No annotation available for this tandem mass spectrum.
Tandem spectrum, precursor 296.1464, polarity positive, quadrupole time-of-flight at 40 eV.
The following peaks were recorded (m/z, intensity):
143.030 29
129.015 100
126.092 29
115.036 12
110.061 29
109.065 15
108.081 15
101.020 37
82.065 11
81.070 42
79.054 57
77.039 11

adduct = [M+H]+
neutral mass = 295.1384
precursor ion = C16H20F2NO2+
fragments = 129.015 C6H3F2O+; 81.070 C6H9+; 79.054 C6H7+
diagnostic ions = 77.039 = phenyl
formula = C16H19F2NO2
rdbe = 7
groups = amide, benzene ring, aryl fluoride, alkyne
smiles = CC(COc1ccc(F)cc1F)NC(=O)C(C)(C)CC#C
